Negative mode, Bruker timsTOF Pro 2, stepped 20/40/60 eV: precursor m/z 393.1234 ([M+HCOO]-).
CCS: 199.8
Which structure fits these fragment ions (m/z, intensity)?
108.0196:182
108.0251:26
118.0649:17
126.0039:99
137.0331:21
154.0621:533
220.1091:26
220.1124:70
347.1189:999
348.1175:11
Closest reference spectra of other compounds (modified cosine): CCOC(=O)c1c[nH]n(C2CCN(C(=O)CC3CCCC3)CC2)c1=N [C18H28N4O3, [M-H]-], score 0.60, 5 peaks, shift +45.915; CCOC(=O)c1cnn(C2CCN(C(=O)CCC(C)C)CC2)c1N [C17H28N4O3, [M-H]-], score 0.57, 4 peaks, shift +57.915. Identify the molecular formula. C16H20N4O3S. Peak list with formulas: 347.1189 C16H19N4O3S-, 154.0621 C6H8N3O2-, 108.0196 C4H2N3O-. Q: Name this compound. ethyl 3-imino-2-[1-(thiophene-2-carbonyl)piperidin-4-yl]-2,3-dihydro-1H-pyrazole-4-carboxylate. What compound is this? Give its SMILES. CCOC(=O)c1c[nH]n(C2CCN(C(=O)c3cccs3)CC2)c1=N.
